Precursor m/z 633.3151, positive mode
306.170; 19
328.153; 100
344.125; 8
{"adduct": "[2M+Na]+", "formula": "C17H23NO4", "instrument": "Bruker timsTOF Pro 2", "collision_energy": "20 eV", "ccs": "239.5"}
